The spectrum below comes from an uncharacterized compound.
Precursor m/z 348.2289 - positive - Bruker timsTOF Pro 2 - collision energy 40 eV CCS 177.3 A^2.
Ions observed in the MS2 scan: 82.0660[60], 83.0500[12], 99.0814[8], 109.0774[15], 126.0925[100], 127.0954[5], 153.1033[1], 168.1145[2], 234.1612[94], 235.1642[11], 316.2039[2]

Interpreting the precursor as [M+H]+ gives M = 348.2289 - 1.0073, i.e. 347.2216 Da.
Taking C19H29N3O3 from the 20 candidates at 10 ppm (+2.1 ppm error, RDBE 7).
Assign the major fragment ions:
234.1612 C13H20N3O+, loss of C6H10O2
126.0925 C7H12NO+, loss of C12H18N2O2
109.0774 C6H9N2+, loss of C13H21NO3
99.0814 C6H11O+, loss of C13H19N3O2
83.0500 C5H7O+, loss of C14H23N3O2
82.0660 C5H8N+, loss of C14H22N2O3
Which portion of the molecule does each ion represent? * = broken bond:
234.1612 *N1CCC(Cc2nc(C3(*)CCCC3)no2)CC1
99.0814 *C1(OC)CCCC1
83.0500 *C(=O)C1CCC1
82.0660 *C1CCN(*)CC1
Best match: COC1(c2noc(CC3CCN(C(=O)C4CCC4)CC3)n2)CCCC1 [C19H29N3O3]
